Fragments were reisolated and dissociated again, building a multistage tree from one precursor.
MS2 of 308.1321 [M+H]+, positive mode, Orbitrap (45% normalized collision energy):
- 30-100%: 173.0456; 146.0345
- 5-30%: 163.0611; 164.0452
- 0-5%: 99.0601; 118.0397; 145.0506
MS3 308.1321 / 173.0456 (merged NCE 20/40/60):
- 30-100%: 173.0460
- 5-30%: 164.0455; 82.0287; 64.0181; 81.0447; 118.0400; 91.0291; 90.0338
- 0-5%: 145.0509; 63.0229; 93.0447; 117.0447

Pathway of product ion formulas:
C14H16F2N5O+, minus C6H11F2N gives C8H5N4O+
Which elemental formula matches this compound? C14H15F2N5O. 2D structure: N(C(=O)c1cccnc1-n1cncn1)C1CCC(F)(F)CC1.
